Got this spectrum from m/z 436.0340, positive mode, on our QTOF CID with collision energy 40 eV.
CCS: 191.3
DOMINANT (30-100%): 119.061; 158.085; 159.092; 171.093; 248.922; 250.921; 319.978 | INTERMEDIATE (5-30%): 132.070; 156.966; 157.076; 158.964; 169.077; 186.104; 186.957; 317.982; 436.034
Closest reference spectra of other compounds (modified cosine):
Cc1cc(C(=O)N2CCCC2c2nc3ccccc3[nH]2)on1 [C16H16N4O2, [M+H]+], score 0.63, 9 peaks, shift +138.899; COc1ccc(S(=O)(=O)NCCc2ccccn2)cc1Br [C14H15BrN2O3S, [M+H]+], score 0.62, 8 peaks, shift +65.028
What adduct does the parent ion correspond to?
[M+H]+
From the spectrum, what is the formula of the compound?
C18H18BrN3O3S
Give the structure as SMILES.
COc1ccc(Br)cc1S(=O)(=O)N1CCCC1c1nc2ccccc2[nH]1
